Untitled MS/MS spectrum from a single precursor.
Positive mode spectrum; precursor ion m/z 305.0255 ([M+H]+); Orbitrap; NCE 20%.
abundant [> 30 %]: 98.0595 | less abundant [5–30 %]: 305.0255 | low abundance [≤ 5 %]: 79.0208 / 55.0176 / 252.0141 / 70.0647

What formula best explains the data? C12H11Cl2FN2O2
Can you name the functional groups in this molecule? amide, lactam, benzene ring, aryl fluoride, aryl chloride
Tentative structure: O=C1CCCC(C(=O)Nc2cc(Cl)c(F)c(Cl)c2)N1
